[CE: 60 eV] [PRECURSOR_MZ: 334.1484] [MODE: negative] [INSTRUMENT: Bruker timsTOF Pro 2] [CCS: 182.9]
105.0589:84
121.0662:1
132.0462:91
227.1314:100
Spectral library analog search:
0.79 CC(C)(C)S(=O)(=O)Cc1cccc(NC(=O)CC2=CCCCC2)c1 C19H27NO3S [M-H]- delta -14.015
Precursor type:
[M-H]-
Monoisotopic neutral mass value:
335.1555
Chemical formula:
C18H25NO3S
Composition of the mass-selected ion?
C18H24NO3S-
Peak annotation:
227.1314 C15H17NO-; 132.0462 C8H6NO-; 105.0589 C7H7N-
Which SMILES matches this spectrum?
C1C2CCC1C(C(=O)Nc1cccc(CS(=O)CCOC)c1)C2
